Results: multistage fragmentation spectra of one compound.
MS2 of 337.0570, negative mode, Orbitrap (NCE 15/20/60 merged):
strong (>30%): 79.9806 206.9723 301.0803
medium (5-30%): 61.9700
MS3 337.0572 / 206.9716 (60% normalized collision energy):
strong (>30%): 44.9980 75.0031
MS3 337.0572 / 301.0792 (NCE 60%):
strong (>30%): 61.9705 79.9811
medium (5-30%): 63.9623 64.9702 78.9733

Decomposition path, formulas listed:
C11H18ClN4O2S2-, minus ClH gives C11H17N4O2S2-
ADDUCT	[M+Cl]-
FORMULA	C11H18N4O2S2
SMILES	C1(CS(N)(=O)=O)CCCN(c2nc(C3CC3)ns2)C1
NAME	[1-(3-cyclopropyl-1,2,4-thiadiazol-5-yl)piperidin-3-yl]methanesulfonamide
